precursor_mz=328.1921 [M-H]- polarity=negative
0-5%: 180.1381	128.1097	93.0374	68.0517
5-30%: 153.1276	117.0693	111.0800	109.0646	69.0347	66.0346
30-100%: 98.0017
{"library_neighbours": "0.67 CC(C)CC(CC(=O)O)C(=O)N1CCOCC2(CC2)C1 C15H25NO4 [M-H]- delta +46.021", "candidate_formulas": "C20H27NO3 (+0.9 ppm), C13H27N7OS (-1.2 ppm), C14H28N5O2P (+4.0 ppm), C14H29F2NO5 (-6.1 ppm); 19 CHNOPSFCl formulas within 10 ppm", "formula": "C20H27NO3", "fragments": "117.0693 C9H9-, 111.0800 C7H11O-, 109.0646 C7H9O-, 69.0347 C4H5O-, 66.0346 C4H4N-", "name": "rac-5-methyl-3-[(1R,5S,6R)-6-phenyl-3-azabicyclo[3.2.0]heptane-3-carbonyl]hexanoic acid", "smiles": "CC(C)CC(CC(=O)O)C(=O)N1CC2CC(c3ccccc3)C2C1", "instrument": "Bruker timsTOF Pro 2", "collision_energy": "60 eV", "ccs": "184.7"}
